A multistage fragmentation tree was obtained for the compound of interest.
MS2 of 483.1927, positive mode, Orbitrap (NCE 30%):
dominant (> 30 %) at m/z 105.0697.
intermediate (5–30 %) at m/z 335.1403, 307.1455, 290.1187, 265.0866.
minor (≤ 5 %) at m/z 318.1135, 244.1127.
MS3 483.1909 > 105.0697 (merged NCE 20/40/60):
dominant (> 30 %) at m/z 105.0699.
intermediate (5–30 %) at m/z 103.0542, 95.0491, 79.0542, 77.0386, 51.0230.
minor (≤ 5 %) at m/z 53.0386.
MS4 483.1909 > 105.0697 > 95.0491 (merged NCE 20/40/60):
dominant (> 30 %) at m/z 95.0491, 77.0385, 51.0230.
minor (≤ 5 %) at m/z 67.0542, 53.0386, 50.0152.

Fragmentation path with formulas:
C29H27N2O5+ -(C21H18N2O5)-> C8H9+
1. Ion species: [M+H]+
2. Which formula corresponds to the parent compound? C29H26N2O5
3. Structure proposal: Cc1noc(-c2ccc(-c3ccc(C4(C(=O)O)CC4)cc3)cc2)c1NC(=O)OC(C)c1ccccc1
